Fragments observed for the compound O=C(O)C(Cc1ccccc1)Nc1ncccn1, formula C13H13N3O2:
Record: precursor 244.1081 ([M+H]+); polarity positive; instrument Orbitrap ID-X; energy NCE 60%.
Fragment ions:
strong (>30%): 96.055 103.054 128.049 146.059 169.075 181.075 198.102
medium (5-30%): 44.049 54.033 77.038 91.054 95.049 97.039 118.065 119.072 145.075 155.060 156.080 171.091
weak (<5%): 79.054
